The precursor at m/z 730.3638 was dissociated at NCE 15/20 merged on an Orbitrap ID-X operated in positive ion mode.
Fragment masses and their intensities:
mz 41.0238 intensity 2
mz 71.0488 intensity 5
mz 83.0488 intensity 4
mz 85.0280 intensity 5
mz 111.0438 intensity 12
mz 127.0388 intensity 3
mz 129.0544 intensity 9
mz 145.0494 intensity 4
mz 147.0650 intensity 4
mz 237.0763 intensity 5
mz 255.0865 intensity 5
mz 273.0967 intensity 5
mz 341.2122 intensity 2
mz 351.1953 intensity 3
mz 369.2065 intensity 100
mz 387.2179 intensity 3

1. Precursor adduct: [M+NH4]+
2. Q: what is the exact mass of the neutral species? 712.3306
3. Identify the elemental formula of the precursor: C35H56NO15+
4. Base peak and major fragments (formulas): 369.2065 C23H29O4+, 255.0865 C12H15O6+, 237.0763 C12H13O5+, 129.0544 C6H9O3+, 111.0438 C6H7O2+
5. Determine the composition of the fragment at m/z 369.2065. C23H29O4+
6. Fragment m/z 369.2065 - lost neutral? C12H27NO11
7. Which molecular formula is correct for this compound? C35H52O15
8. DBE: 10
9. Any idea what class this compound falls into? Steroids and steroid derivatives / Steroid lactones
10. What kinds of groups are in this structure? lactone; aldehyde; alcohol; glycoside; steroid-type tetracycle
11. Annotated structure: CC1OC(OC2CCC3(C=O)C(CCC4C3CCC3(C)C(C5=CC(=O)OC5)C(O)CC43O)C2)C(O)C(O)C1OC1OC(CO)C(O)C(O)C1O
